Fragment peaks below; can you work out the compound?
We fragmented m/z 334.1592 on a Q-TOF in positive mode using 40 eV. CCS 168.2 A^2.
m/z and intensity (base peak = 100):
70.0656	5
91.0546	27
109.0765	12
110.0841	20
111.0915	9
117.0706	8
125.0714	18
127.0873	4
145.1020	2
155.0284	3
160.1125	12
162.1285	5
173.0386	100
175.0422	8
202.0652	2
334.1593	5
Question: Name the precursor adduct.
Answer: [M+H]+
Question: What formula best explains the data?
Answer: C17H23N3O2S
Question: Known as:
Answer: 4-[(2-benzylpyrrolidin-1-yl)sulfonyl]-1,3,5-trimethyl-1H-pyrazole
Question: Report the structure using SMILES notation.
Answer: C1(Cc2ccccc2)CCCN1S(=O)(=O)c1c(C)nn(C)c1C
